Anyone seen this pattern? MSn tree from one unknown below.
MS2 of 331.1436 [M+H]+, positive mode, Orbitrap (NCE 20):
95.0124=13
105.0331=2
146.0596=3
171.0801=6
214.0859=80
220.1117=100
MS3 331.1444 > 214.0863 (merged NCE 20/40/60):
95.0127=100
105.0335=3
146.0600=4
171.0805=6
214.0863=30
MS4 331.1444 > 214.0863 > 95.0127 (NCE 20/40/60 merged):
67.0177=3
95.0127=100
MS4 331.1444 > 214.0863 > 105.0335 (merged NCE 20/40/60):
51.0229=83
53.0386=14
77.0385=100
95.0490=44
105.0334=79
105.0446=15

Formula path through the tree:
C21H19N2O2+ -(C8H7N)-> C13H12NO2+ -(C8H9N)-> C5H3O2+
- Empirical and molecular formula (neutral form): C21H18N2O2
- Structure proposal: O=C(NCC(c1ccccc1)c1c[nH]c2ccccc12)c1ccco1
